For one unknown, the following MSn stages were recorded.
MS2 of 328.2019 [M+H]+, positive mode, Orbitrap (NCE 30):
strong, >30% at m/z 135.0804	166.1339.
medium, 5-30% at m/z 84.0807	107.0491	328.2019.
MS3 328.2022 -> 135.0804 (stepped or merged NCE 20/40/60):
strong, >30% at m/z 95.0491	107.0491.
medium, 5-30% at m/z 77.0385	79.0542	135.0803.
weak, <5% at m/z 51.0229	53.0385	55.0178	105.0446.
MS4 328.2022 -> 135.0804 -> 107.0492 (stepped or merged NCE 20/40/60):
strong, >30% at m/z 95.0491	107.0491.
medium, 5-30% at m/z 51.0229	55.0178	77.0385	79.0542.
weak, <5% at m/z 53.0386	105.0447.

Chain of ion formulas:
C19H26N3O2+ -(C10H15N3O)-> C9H11O+ -(C2H4)-> C7H7O+
Question: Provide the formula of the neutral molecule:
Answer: C19H25N3O2
Question: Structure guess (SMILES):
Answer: CCOc1ccc(CC(=O)N2CCC(c3ccnn3C)CC2)cc1
